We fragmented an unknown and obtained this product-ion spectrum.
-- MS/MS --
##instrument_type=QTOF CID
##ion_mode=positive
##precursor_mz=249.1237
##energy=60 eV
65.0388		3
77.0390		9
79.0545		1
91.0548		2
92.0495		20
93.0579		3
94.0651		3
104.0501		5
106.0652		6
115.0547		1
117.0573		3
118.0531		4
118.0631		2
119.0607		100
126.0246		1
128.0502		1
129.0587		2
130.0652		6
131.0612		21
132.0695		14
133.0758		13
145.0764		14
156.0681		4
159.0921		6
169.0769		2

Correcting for [M+H]+, the parent compound comes out at 249.1237 - 1.0073 = 248.1164 Da.
Accurate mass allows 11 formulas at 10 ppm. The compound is C13H16N2O3 (+1.3 ppm, 7 rings plus double bonds).
Assign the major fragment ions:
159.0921 C10H11N2+, loss of C3H6O3
145.0764 C9H9N2+, loss of C4H8O3
133.0758 C8H9N2+, loss of C5H8O3
132.0695 C8H8N2+, loss of C5H9O3
131.0612 C8H7N2+, loss of C5H10O3
130.0652 C9H8N+, loss of C4H9NO3
119.0607 C7H7N2+, loss of C6H10O3
92.0495 C6H6N+, loss of C7H11NO3
77.0390 C6H5+, loss of C7H12N2O3; phenyl
Substructures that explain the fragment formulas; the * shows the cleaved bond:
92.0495 *Nc1ccccc1*
77.0390 *c1ccccc1*
Correct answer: COCC(=O)Nc1ccccc1N1CCCC1=O with formula C13H16N2O3
